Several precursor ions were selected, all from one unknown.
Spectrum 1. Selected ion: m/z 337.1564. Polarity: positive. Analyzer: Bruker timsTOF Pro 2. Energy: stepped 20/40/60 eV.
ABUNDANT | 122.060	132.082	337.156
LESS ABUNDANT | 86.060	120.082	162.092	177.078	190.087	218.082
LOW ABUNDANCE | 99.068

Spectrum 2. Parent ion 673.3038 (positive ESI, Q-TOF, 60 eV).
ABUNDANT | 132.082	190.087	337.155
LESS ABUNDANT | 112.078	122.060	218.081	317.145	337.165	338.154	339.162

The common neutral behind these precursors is 336.1491 from 337.1564 as [M+H]+; 336.1483 from 673.3038 as [2M+H]+.
1. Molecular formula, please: C17H21FN2O4
2. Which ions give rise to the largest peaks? from the [2M+H]+ precursor, 337.155 C17H22FN2O4+, 218.081 C12H12NO3+, 190.087 C11H12NO2+, 132.082 C6H11FNO+, 122.060 C7H8NO+
3. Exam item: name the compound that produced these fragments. 1-(3-{2-[2-(fluoromethyl)morpholin-4-yl]-2-oxoethoxy}phenyl)pyrrolidin-2-one
4. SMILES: O=C(COc1cccc(N2CCCC2=O)c1)N1CCOC(CF)C1
